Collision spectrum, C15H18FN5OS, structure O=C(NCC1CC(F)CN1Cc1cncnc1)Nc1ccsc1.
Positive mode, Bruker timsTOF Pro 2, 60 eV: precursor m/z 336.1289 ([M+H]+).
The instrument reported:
66.034	233
67.042	121	C4H5N+
68.051	74	C4H6N+
80.050	220	C5H6N+
81.046	24
82.030	64	C4H4NO+
82.066	44	C5H8N+
88.056	36	C4H7FN+
93.045	999	C5H5N2+
95.061	128
98.007	174
100.022	421	C4H6NS+
102.072	56	C5H9FN+
126.001	223	C5H4NOS+
143.062	35	C6H8FN2O+
194.109	27	C10H13FN3+
Ion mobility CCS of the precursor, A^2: 176.4
